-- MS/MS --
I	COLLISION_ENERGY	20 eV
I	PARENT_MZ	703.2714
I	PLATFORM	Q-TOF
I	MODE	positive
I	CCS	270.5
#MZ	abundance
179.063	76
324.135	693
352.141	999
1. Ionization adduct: [2M+H]+
2. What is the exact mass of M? 351.1331
3. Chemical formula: C18H17N5O3
4. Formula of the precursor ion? C36H35N10O6+
5. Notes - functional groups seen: amide, benzene ring
6. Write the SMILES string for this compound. Cc1c(NC(=O)c2ccc3c(c2)OCCCO3)cccc1-n1cnnn1
